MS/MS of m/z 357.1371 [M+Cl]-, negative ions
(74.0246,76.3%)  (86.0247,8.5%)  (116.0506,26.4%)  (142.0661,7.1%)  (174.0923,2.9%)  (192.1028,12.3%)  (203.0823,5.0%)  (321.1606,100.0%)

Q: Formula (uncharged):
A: C20H22N2O2
Q: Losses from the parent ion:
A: ClH (hydrogen chloride) to 321.1606
Q: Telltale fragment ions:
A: 74.0246 = glycinate
Q: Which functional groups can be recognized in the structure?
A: carboxylic acid, secondary amine, benzene ring, indole
Q: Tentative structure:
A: CC(CNC(Cc1c[nH]c2ccccc12)C(=O)O)c1ccccc1
Q: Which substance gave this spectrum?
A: N-(2-phenylpropyl)tryptophan
Q: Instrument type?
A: Orbitrap ID-X, MSn scans merged into one pseudo-MS2
Q: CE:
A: stepped or merged NCE 15/20/40/60
